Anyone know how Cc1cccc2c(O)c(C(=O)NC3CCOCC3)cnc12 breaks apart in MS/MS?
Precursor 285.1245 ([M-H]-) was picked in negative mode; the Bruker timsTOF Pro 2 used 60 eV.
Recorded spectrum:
S [above 30% of base peak]: m/z 158.0612; 157.0536
M [5-30%]: m/z 143.0372; 183.0561
W [below 5%]: m/z 129.0582; 182.0483
CCS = 170.5
